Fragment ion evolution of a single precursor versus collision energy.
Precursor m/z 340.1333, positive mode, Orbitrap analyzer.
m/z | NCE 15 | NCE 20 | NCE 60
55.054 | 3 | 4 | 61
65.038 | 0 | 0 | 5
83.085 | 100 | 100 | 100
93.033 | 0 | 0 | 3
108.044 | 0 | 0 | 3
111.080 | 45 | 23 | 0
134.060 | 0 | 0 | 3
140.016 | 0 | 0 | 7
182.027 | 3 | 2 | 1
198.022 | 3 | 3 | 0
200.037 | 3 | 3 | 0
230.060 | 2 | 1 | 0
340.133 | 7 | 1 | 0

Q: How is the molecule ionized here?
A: [M+H]+
Q: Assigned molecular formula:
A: C15H21N3O4S
Q: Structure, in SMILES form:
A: O=S(=O)(NNC(=O)C1CCCCC1)c1ccc(NC(C)=O)cc1
